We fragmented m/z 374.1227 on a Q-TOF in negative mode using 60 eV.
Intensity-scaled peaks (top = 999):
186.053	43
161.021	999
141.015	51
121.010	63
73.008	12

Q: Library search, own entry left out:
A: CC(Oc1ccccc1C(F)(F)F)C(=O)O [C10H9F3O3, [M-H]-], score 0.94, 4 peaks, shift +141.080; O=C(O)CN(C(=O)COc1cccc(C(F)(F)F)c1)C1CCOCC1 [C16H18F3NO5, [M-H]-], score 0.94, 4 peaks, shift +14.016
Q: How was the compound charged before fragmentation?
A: [M-H]-
Q: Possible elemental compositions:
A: C17H20F3NO5 (+1.7 ppm), C10H18ClF4N9 (-2.7 ppm), C13H28ClFN3O2PS (-3.4 ppm), C12H21N7O5S (-6.7 ppm), C12H27Cl2N5O2S (+9.9 ppm); 96 CHNOPSFCl formulas within 10 ppm
Q: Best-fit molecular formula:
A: C17H20F3NO5
Q: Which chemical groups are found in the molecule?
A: carboxylic acid; amide; benzene ring; trifluoromethyl
Q: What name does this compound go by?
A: 3-[N-(oxan-4-yl)-2-[3-(trifluoromethyl)phenoxy]acetamido]propanoic acid
Q: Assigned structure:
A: O=C(O)CCN(C(=O)COc1cccc(C(F)(F)F)c1)C1CCOCC1
